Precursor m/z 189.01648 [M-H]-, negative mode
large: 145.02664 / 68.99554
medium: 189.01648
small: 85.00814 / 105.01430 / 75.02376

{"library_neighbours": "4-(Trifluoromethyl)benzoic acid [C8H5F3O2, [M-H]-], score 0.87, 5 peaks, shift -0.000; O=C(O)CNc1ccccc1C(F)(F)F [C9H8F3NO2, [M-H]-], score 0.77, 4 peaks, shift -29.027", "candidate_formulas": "C6H10N2OS2 (+1.6 ppm), C8H5F3O2 (-2.1 ppm), C11H4F2O (+3.9 ppm); 4 CHNOPSFCl formulas within 5 ppm", "formula": "C8H5F3O2", "fragments": "145.02664 C7H4F3-, 68.99554 CF3-", "rdbe": "5", "smiles": "O=C(O)c1cccc(C(F)(F)F)c1", "name": "3-(Trifluoromethyl)benzoic acid", "instrument": "Orbitrap ID-X, MSn scans merged into one pseudo-MS2", "collision_energy": "NCE 20/30/40/60 merged"}
